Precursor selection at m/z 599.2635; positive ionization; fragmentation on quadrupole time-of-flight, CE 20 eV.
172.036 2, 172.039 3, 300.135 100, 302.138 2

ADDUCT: [2M+H]+
NEUTRAL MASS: 299.1270
FORMULA: C16H17N3O3
SMILES: CC1C(=O)NCCCN1C(=O)c1ccc(-c2cnco2)cc1
